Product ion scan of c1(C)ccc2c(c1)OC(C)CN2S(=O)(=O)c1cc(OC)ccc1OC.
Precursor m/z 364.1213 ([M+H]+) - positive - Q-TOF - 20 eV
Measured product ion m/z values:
    m/z 162.092, intensità 15
    m/z 163.100, intensità 100
    m/z 178.087, intensità 5
    m/z 364.122, intensità 6
